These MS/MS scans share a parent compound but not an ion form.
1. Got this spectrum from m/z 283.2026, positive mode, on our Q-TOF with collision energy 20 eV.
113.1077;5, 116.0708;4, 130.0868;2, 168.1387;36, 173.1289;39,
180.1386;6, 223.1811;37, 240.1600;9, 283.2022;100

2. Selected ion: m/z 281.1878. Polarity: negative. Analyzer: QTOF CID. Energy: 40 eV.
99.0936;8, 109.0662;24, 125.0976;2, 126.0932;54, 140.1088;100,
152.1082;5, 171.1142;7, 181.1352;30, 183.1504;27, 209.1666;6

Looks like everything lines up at 282.1953 from 283.2026 as [M+H]+, 282.1951 from 281.1878 as [M-H]- neutral.
Question: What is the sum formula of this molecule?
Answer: C15H26N2O3
Question: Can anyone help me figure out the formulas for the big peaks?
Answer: from the [M+H]+ precursor, 240.1600 C13H22NO3+; 223.1811 C13H23N2O+; 180.1386 C11H18NO+; 173.1289 C8H17N2O2+; 168.1387 C10H18NO+
Question: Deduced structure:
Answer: O=C(O)CCN1CCCN(C(=O)CC2CCCC2)CC1
